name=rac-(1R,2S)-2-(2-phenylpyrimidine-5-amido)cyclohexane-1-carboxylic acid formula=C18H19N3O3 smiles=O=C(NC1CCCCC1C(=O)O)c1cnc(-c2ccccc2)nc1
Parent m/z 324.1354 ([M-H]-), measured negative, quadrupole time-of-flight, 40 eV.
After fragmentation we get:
155.0612,100% | 198.0673,15% | 324.1360,10% | 280.1464,6% | 168.0663,2% | 278.1275,2%
Ion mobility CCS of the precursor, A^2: 259.9
